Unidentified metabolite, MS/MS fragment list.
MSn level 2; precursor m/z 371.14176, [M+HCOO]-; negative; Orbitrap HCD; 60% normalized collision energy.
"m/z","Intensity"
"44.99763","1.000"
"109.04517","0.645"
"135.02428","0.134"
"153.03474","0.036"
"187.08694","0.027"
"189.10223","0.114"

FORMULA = C19H19FN2O2
SMILES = Cc1ccc(NC(=O)Cc2ccc(F)cc2)cc1N1CCCC1=O
